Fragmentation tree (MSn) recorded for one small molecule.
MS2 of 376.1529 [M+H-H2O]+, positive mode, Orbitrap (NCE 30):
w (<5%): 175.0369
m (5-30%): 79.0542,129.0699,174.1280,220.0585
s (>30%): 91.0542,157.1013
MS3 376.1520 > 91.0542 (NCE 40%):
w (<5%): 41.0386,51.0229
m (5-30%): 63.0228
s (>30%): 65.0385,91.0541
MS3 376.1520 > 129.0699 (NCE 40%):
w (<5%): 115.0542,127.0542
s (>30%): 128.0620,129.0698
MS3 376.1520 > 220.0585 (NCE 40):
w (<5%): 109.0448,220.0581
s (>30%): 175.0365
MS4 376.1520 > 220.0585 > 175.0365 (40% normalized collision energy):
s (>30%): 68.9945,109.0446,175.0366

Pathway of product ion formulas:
C21H21F3NO2+ -(C14H14F3NO2)-> C7H7+
C21H21F3NO2+ -(C11H12F3NO2)-> C10H9+
C21H21F3NO2+ -(C12H12)-> C9H9F3NO2+ -(CH3NO)-> C8H6F3O+
Q: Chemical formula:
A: C21H22F3NO3
Q: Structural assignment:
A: O=C(Cc1ccc(OC(F)(F)F)cc1)NC1CCC(O)(c2ccccc2)CC1
